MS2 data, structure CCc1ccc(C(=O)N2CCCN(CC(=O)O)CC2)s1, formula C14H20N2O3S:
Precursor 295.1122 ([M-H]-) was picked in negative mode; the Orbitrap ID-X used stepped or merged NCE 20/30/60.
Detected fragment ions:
56.9799 7
70.9956 5
94.9955 6 C5H3S-
109.0112 5 C6H5S-
111.0268 49 C6H7S-
230.9854 4
251.1216 30 C13H19N2OS-
295.1115 100 C14H19N2O3S-
